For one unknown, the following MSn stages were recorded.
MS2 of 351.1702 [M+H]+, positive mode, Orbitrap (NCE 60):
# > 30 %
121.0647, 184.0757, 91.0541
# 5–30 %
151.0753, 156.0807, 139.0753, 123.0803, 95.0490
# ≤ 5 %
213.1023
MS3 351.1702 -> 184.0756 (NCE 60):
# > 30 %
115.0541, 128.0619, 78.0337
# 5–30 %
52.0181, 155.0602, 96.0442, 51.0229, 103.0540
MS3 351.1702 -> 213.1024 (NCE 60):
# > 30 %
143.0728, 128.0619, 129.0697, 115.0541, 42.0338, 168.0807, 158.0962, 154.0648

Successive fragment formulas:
C21H23N2O3+ -(C9H13NO2)-> C12H10NO+
C21H23N2O3+ -(C8H10O2)-> C13H13N2O+
Which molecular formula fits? C21H22N2O3. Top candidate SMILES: c1cccc(-c2cc(C(=O)NCc3cc(OC)ccc3OC)n(C)c2)c1. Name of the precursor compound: N-[(2,5-DIMETHOXYPHENYL)METHYL]-1-METHYL-4-PHENYL-1H-PYRROLE-2-CARBOXAMIDE.
